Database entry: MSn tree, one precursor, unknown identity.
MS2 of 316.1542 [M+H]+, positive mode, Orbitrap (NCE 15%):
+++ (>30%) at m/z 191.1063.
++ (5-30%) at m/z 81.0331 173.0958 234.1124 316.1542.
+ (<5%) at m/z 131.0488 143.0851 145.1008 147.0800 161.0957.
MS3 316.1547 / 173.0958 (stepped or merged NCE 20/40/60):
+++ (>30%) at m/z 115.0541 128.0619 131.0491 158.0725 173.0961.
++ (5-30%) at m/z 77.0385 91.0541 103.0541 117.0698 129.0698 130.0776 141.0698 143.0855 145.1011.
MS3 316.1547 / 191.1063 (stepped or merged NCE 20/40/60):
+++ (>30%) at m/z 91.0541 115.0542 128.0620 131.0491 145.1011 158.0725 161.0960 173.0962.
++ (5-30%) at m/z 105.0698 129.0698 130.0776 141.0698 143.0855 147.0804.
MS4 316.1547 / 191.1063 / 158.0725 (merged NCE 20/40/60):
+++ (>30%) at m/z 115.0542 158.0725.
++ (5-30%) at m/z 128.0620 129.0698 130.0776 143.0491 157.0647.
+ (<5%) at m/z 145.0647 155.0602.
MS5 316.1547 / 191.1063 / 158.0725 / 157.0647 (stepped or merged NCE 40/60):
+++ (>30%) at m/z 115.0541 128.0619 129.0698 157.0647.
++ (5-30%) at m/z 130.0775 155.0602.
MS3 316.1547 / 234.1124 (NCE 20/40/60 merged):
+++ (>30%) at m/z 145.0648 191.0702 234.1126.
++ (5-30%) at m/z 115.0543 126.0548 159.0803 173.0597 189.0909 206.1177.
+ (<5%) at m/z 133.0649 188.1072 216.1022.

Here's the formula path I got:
C18H22NO4+, minus C6H9NO3 gives C12H13O+
C18H22NO4+, minus C6H7NO2 gives C12H15O2+, minus CH5O gives C11H10O+, minus H gives C11H9O+
C18H22NO4+, minus C5H6O gives C13H16NO3+
What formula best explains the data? C18H21NO4
Q: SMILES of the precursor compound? COc1ccccc1C1(C(=O)NCc2ccco2)CCOCC1
